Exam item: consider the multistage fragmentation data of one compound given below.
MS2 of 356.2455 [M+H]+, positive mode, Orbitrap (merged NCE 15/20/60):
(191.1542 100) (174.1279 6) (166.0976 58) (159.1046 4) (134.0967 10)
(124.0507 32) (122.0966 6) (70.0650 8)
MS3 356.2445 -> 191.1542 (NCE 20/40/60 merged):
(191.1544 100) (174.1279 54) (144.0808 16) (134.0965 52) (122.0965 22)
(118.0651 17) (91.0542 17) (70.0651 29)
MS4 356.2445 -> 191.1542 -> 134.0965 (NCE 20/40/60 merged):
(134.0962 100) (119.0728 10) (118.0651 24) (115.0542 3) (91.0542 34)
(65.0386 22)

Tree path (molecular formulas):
C20H30N5O+ -(C8H11N3O)-> C12H19N2+ -(C3H7N)-> C9H12N+
Neutral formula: C20H29N5O
Identify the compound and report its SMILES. CCCc1cc(NC(=O)N2Cc3ccccc3N(C)CC2CC)n(C)n1
